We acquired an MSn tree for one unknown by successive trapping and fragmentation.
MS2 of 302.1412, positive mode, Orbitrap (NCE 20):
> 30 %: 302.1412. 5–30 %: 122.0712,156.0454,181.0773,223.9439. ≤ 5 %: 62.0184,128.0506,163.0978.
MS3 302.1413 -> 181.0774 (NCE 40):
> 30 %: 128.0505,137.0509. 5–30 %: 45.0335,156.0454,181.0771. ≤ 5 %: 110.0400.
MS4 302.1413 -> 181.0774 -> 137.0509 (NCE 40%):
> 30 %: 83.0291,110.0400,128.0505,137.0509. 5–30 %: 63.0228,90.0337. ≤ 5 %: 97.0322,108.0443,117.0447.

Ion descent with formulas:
C15H17FN5O+ -(C6H7N3)-> C9H10FN2O+ -(C2H4O)-> C7H6FN2+
In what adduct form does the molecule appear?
[M+H]+
From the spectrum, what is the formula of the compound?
C15H16FN5O
Tentative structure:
C1CN(C(=O)c2ncc(F)cc2C)CCN1c1ncccn1
